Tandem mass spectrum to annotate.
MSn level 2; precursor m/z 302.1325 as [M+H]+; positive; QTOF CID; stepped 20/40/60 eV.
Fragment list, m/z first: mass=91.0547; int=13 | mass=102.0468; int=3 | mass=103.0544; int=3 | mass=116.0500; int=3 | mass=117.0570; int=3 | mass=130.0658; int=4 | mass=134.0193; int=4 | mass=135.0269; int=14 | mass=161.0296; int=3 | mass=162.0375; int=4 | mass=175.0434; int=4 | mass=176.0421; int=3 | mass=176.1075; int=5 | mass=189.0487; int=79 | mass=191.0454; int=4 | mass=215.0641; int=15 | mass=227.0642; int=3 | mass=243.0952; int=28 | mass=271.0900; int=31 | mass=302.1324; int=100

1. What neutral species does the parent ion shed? CH5N (methylamine) to 271.0900
2. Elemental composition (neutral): C16H19N3OS
3. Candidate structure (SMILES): CNC(=O)C1CCN(c2ncc(-c3ccccc3)s2)CC1
